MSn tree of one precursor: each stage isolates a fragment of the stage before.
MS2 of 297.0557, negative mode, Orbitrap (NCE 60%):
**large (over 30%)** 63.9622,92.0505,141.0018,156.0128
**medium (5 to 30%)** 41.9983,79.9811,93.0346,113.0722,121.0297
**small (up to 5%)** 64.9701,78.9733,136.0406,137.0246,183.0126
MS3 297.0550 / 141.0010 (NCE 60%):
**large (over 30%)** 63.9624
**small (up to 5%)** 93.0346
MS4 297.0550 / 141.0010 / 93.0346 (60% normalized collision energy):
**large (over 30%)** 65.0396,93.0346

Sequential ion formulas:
C12H13N2O5S-, minus C6H8N2O3 gives C6H5O2S-, minus OS gives C6H5O-
Q: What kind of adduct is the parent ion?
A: [M-H]-
Q: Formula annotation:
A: C12H14N2O5S
Q: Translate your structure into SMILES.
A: O=C(CNS(=O)(=O)c1ccc(C(=O)O)cc1)NC1CC1
